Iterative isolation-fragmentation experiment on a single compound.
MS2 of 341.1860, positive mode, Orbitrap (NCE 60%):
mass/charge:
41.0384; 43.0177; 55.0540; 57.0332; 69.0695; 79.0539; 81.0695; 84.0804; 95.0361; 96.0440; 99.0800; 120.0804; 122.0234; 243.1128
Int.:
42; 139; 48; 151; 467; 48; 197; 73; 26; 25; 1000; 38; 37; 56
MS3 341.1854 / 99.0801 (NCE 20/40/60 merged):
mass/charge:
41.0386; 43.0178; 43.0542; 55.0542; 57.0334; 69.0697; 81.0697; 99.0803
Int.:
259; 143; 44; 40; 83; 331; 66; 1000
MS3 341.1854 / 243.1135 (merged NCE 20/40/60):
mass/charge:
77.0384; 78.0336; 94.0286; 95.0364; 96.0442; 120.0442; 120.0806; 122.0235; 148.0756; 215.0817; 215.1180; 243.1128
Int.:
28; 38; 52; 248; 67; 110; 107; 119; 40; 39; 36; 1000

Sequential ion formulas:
C20H25N2O3+, minus C14H14N2O2 gives C6H11O+
C20H25N2O3+, minus C6H10O gives C14H15N2O2+
Adduct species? [M+H]+. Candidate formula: C20H24N2O3. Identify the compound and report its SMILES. CCN(C(=O)c1ccnc(OCC2CCOCC2)c1)c1ccccc1.
